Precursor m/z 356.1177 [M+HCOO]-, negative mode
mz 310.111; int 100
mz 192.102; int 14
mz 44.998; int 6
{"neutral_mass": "311.1191", "candidate_formulas": "C15H21NO4S (+1.2 ppm), C9H22N5O3PS (+4.5 ppm), C11H20F2N3O3P (-4.9 ppm); 19 CHNOPSFCl formulas within 5 ppm", "formula": "C15H21NO4S", "rdbe": "6", "groups": "amide, sulfone, benzene ring", "smiles": "CC(C)c1ccc(OCC(=O)NC2CCS(=O)(=O)C2)cc1", "instrument": "Orbitrap ID-X", "collision_energy": "15% (normalized)"}
